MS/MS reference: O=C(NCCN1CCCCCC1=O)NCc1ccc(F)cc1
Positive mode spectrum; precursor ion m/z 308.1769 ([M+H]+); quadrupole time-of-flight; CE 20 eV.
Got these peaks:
183.114|100 140.108|38 157.134|15 109.046|7 165.103|7 126.072|6 139.123|3 99.056|2
